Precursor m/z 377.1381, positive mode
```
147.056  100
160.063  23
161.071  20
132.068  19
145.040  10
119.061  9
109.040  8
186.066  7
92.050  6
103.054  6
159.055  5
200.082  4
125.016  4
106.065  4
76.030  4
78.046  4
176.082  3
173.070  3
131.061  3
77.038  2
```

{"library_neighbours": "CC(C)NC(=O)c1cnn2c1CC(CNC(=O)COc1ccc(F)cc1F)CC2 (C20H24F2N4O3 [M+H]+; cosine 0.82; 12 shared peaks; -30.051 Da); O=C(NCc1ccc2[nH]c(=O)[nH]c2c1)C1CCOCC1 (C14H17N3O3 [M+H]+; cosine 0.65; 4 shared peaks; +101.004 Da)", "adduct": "[M+H]+", "candidate_formulas": "C18H21ClN4O3 (+1.6 ppm), C16H26ClN2O4P (-2.8 ppm), C16H25O8P (+5.6 ppm); 129 CHNOPSFCl formulas within 10 ppm", "formula": "C18H21ClN4O3", "precursor_ion": "C18H22ClN4O3+", "fragments": "161.071 C9H9N2O+, 147.056 C8H7N2O+, 145.040 C8H5N2O+, 132.068 C8H8N2+, 119.061 C7H7N2+", "groups": "amide; benzene ring; pyrazole; aryl chloride", "smiles": "NC(=O)c1cnn2c1CC(CNC(=O)COc1ccc(Cl)cc1C)CC2", "name": "5-{[2-(4-chloro-2-methylphenoxy)acetamido]methyl}-4H,5H,6H,7H-pyrazolo[1,5-a]pyridine-3-carboxamide", "instrument": "Bruker timsTOF Pro 2", "collision_energy": "60 eV", "ccs": "192.7"}
